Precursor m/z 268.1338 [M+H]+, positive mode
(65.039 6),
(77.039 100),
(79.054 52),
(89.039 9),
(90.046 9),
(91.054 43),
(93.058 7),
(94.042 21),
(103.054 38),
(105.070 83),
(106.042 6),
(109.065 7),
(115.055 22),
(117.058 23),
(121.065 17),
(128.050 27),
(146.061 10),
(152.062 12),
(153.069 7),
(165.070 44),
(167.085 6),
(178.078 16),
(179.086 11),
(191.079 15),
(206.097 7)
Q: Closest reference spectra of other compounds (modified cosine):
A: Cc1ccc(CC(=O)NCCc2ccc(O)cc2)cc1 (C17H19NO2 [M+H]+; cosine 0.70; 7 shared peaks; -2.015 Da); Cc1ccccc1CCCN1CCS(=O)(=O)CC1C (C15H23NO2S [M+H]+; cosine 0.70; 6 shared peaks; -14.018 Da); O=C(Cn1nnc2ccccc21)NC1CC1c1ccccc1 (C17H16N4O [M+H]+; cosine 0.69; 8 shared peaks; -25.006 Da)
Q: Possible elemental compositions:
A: C14H18FNO3 (-2.1 ppm), C17H17NO2 (+2.2 ppm), C11H19F2NO4 (-6.3 ppm); 16 CHNOPSFCl formulas within 10 ppm
Q: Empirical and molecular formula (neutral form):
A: C17H17NO2
Q: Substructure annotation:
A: amide; methoxy; benzene ring
Q: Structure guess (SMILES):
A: COc1cccc(CNC(=O)C2Cc3ccccc32)c1
Q: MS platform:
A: Bruker timsTOF Pro 2
Q: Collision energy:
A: 60 eV
Q: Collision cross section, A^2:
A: 164.7
